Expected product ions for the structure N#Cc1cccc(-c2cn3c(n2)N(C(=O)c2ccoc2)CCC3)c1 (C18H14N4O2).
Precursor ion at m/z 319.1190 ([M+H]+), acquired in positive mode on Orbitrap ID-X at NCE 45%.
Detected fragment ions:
INTENSE:
95.013
MODERATE:
223.098	225.114	319.119
FAINT:
224.106	291.124
